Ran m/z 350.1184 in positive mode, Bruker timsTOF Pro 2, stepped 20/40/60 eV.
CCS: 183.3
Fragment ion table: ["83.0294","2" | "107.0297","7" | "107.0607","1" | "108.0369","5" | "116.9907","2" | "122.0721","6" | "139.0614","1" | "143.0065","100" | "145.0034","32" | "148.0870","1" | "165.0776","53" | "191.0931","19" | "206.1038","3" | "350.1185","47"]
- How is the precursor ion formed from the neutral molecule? [M+H]+
- Assign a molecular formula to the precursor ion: C16H18ClFN5O+
- Composition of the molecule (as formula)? C16H17ClFN5O
- Structure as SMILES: NC(=O)c1ccc(N2CCN(Cc3ccc(F)cc3Cl)CC2)nn1
- What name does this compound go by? 6-{4-[(2-chloro-4-fluorophenyl)methyl]piperazin-1-yl}pyridazine-3-carboxamide
